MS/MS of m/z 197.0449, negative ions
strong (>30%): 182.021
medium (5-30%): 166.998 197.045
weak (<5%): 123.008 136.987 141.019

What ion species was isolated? [M-H]-
Monoisotopic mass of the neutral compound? 198.0528
Empirical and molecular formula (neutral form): C9H10O5
Proposed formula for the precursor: C9H9O5-
Q: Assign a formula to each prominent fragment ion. 182.021 C8H6O5-; 166.998 C7H3O5-; 123.008 C6H3O3-
Parent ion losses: CH3 (a methyl radical) to 182.021
Which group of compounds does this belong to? Benzene and substituted derivatives
Which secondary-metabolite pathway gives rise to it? Shikimates and Phenylpropanoids; Phenolic acids (C6-C1)
Structure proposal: c1(O)cc(C(=O)OC)cc(OC)c1O
What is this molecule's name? m3OMG
What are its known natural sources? Crinodendron hookerianum, Acer rubrum
Instrument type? Orbitrap ID-X
Collision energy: 30% (normalized)
